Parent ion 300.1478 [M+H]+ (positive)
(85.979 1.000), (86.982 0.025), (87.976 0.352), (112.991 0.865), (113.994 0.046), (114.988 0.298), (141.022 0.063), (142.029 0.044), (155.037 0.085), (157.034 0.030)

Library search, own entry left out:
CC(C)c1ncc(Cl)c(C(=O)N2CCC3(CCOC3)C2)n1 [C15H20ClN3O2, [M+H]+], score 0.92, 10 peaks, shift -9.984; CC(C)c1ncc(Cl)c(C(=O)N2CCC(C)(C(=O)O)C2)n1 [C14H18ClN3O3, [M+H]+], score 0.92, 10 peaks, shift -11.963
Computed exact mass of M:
299.1401
Molecular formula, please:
C14H22ClN3O2
The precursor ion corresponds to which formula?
C14H23ClN3O2+
Equivalents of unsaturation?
5
Moieties:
amide, alcohol, pyrimidine, aryl chloride
Identify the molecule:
5-chloro-N-(2-hydroxy-4-methylpentyl)-2-(propan-2-yl)pyrimidine-4-carboxamide
Output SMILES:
CC(C)CC(O)CNC(=O)c1nc(C(C)C)ncc1Cl
Instrument:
Bruker timsTOF Pro 2
CE:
60 eV
Collision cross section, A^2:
174.3
